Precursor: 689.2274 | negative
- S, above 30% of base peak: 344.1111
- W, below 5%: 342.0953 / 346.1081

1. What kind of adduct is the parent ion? [2M-H]-
2. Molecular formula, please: C14H23N3O3S2
3. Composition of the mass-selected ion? C28H45N6O6S4-
4. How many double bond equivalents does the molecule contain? 5
5. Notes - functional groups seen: sulfone; urea; thiazole
6. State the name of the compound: 1-(5-cyclohexyl-1,3-thiazol-2-yl)-3-[2-(ethanesulfonyl)ethyl]urea
7. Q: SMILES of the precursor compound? CCS(=O)(=O)CCNC(=O)Nc1ncc(C2CCCCC2)s1
8. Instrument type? Bruker timsTOF Pro 2
9. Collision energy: 20 eV
10. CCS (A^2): 269.4
